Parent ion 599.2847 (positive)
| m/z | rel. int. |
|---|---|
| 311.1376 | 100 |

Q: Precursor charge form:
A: [2M+Na]+
Q: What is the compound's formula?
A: C16H20N2O3
Q: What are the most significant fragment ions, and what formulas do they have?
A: 311.1376 C16H20N2NaO3+
Q: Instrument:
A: Bruker timsTOF Pro 2
Q: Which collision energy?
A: 40 eV
Q: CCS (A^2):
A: 253.2
